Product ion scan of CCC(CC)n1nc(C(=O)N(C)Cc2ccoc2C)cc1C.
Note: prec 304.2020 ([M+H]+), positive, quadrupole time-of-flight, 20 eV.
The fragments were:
210.160 100
179.118 50
95.050 21
140.081 20
197.131 4
77.040 3
141.091 2
149.071 2
CCS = 256.2
